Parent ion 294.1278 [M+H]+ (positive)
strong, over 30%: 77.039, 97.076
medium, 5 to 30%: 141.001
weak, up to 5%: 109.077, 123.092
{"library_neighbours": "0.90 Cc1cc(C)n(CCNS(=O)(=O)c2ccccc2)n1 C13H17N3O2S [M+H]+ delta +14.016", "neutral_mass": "293.1198", "formula": "C14H19N3O2S", "diagnostic_ions": "77.039 = phenyl", "rdbe": "7", "name": "N-[2-(3,5-dimethyl-1H-pyrazol-1-yl)propyl]benzenesulfonamide", "smiles": "Cc1cc(C)n(C(C)CNS(=O)(=O)c2ccccc2)n1", "instrument": "Bruker timsTOF Pro 2", "collision_energy": "40 eV", "ccs": "163.9"}
